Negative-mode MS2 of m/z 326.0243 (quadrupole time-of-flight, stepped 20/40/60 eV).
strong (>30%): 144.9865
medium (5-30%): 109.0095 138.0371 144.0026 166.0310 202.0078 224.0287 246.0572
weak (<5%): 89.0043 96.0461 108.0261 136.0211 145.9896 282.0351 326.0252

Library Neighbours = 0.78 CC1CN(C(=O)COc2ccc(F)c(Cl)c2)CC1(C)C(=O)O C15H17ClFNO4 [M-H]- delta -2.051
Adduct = [M-H]-
Formula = C14H11ClFNO5
Groups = carboxylic acid, amide, benzene ring, furan, aryl fluoride, aryl chloride
Smiles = O=C(COc1ccc(F)cc1Cl)NCc1ccc(C(=O)O)o1
